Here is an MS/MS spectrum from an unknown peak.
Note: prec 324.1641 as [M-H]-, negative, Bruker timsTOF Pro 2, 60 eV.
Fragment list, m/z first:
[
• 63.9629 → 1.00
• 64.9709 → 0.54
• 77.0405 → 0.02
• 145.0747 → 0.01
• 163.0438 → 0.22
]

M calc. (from [M-H]-): 324.1641 + 1.0073 = 325.1714 Da
My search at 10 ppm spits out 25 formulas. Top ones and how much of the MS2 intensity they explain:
C17H27NO3S +0.7 ppm, 100%
C14H28FNO4S -2.9 ppm, 100%
C14H31NO3S2 -9.7 ppm, 99%
No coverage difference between C17H27NO3S and C14H28FNO4S was observed; formula = C17H27NO3S (+0.7 ppm, RDBE 5).
Major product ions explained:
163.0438 C6H11O3S-, loss of C11H15N
64.9709 HO2S-, loss of C17H25NO
63.9629 O2S-, loss of C17H26NO
Suggested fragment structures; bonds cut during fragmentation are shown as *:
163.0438 *S(=O)(=O)CC1CCOCC1
Identified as N-(2,2-dimethyl-1-phenylpropyl)-1-(oxan-4-yl)methanesulfonamide (C17H27NO3S); SMILES: CC(C)(C)C(NS(=O)(=O)CC1CCOCC1)c1ccccc1
